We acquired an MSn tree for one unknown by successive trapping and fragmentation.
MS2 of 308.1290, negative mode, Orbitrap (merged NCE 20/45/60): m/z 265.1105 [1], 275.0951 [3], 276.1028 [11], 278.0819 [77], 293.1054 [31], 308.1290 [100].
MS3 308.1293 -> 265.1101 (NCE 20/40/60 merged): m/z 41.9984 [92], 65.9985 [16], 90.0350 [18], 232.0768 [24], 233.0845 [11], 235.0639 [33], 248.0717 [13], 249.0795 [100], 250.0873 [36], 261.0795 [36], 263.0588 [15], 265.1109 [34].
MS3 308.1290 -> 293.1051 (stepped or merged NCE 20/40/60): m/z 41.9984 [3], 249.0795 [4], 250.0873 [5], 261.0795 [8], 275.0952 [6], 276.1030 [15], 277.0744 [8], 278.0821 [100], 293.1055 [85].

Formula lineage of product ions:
C19H18NO3- -(C2H3O)-> C17H15NO2-
C19H18NO3- -(CH3)-> C18H15NO3-
Name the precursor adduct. [M-H]-. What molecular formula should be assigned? C19H19NO3. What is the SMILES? COc1ccc2c(=O)c(-c3c(C)cc(C)cc3C)c(O)[nH]c2c1.
